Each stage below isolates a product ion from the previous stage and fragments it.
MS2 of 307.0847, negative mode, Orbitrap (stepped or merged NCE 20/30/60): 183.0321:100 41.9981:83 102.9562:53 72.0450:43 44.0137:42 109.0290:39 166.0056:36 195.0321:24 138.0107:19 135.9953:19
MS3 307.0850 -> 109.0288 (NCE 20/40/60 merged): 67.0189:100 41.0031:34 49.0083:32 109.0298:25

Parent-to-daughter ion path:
C15H16ClN2O3- -(C9H11ClN2O)-> C6H5O2-
Adduct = [M-H]-
Formula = C15H17ClN2O3
Smiles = O=C(NCCC(O)c1ccco1)NCc1ccc(Cl)cc1
